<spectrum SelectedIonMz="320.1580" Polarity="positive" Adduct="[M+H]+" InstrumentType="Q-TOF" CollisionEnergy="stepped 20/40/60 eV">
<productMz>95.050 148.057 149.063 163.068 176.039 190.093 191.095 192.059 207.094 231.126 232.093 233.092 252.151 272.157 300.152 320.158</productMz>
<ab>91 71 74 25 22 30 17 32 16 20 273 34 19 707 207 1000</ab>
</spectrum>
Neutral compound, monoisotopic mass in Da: 319.1496. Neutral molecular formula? C17H19F2N3O. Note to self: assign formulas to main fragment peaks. 300.152 C17H19FN3O+; 95.050 C6H7O+. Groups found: amide, benzene ring, pyrazole, aryl fluoride. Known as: N-[4-(3,5-dimethyl-1H-pyrazol-1-yl)-3-fluorophenyl]-1-fluorocyclopentane-1-carboxamide. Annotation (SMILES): Cc1cc(C)n(-c2ccc(NC(=O)C3(F)CCCC3)cc2F)n1.
